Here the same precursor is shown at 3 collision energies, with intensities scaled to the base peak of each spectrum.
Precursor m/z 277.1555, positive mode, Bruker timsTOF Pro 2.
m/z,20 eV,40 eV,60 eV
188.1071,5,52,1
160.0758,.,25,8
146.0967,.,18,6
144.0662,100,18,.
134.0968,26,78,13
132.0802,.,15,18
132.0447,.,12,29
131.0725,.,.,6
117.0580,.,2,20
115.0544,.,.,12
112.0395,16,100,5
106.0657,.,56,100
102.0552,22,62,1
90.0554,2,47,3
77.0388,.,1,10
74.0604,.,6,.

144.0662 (C6H10NO3+) rules the low-energy spectrum, and 106.0657 (C7H8N+) rules the high-energy one.
Adduct: [M+H]+
Formula: C15H20N2O3
Smiles: C(CC(=O)N1CCCc2ccccc21)NC(=O)COC
